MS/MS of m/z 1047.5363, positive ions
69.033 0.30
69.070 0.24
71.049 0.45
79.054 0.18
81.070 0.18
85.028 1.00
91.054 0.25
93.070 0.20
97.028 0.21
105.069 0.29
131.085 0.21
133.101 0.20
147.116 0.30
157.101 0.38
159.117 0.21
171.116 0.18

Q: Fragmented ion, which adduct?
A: [M+H-H2O]+
Q: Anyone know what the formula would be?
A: C51H84O23
Q: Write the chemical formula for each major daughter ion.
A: 97.028 C5H5O2+, 85.028 C4H5O2+, 71.049 C4H7O+, 69.070 C5H9+, 69.033 C4H5O+
Q: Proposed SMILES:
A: CC(CCC1(O)OC2CC3C4CC=C5CC(OC6OC(CO)C(OC7OC(CO)C(O)C(O)C7O)C(O)C6OC6OC(C)C(O)C(O)C6O)CCC5(C)C4CCC3(C)C2C1C)COC1OC(CO)C(O)C(O)C1O
Q: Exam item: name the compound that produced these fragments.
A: Protodeltonin
Q: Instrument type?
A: Orbitrap ID-X
Q: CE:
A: 60% (normalized)
